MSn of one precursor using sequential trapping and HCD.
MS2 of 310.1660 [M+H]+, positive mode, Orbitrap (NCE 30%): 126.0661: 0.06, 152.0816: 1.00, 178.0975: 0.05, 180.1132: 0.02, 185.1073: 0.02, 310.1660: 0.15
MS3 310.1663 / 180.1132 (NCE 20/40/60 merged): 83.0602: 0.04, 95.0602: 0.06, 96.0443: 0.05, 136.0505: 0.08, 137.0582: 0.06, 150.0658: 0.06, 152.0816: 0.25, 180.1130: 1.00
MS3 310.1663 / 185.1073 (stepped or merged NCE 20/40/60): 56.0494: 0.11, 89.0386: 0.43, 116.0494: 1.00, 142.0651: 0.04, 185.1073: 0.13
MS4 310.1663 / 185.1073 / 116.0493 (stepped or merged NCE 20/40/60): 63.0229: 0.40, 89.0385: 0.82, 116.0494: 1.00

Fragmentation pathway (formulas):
C17H20N5O+, minus C8H6N2 gives C9H14N3O+
C17H20N5O+, minus C5H7N3O gives C12H13N2+, minus C4H7N gives C8H6N+
Formula: C17H19N5O
Smiles: C1CN(c2nccc(OC)n2)CCN1Cc1ccc(C#N)cc1
